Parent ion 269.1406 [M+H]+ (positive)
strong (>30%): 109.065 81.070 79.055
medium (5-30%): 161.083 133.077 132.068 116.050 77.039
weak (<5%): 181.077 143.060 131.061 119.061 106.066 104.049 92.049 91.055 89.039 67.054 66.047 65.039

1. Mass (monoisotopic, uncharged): 268.1324
2. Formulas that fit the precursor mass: C15H16N4O (+3.4 ppm), C12H22F2O2S (+9.2 ppm), C12H26ClO2P (-9.6 ppm); 19 CHNOPSFCl formulas within 10 ppm
3. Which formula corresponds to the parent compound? C15H16N4O
4. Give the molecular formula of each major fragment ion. 161.083 C8H9N4+; 116.050 C8H6N+; 109.065 C7H9O+; 106.066 C7H8N+; 92.049 C6H6N+; 81.070 C6H9+; 79.055 C6H7+; 77.039 C6H5+
5. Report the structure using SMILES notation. O=C(Nc1ccccc1-n1ccnn1)C1C2CCCC21
6. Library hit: N-[2-(1H-1,2,3-triazol-1-yl)phenyl]bicyclo[3.1.0]hexane-6-carboxamide
7. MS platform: Bruker timsTOF Pro 2
8. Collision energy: 40 eV
9. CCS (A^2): 166.0
